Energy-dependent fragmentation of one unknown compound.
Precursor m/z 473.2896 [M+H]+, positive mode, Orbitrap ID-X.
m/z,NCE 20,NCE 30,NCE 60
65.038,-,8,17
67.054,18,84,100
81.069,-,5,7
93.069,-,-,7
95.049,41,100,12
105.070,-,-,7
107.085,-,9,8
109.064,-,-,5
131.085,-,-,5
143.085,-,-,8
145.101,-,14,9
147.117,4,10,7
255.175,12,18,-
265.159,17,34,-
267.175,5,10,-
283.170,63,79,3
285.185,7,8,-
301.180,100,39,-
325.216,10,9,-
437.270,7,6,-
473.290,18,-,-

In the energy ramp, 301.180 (C19H25O3+) starts as the base peak and 67.054 (C5H7+) ends as it.
Fragments: 301.180 C19H25O3+, 283.170 C19H23O2+, 265.159 C19H21O+, 255.175 C18H23O+, 145.101 C11H13+, 95.049 C6H7O+, 67.054 C5H7+, 65.038 C5H5+
Formula: C28H40O6
Name: Dihydrowithaferin A
Smiles: CC1=C(CO)C(=O)OC(C(C)C2CCC3C4CC5OC56C(O)CCC(=O)C6(C)C4CCC23C)C1
Main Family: Solanaceae
